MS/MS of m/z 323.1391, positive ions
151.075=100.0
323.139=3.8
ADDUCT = [M+H]+
CANDIDATE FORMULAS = C19H18N2O3 (+0.3 ppm), C17H20F2N2S (+0.9 ppm), C11H22N4O5S (+2.3 ppm); 24 CHNOPSFCl formulas within 5 ppm
FORMULA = C19H18N2O3
FRAGMENTS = 151.075 C9H11O2+
INSTRUMENT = Orbitrap ID-X
COLLISION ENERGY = NCE 30%
